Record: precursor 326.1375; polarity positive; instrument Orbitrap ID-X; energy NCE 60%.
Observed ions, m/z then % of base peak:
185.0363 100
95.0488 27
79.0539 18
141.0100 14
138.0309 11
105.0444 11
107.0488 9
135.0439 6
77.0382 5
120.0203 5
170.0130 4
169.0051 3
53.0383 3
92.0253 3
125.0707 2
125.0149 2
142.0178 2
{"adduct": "[M+H]+", "formula": "C14H20ClN5O2", "smiles": "CCCCn1nnnc1NCc1cc(Cl)c(OC)c(OC)c1"}
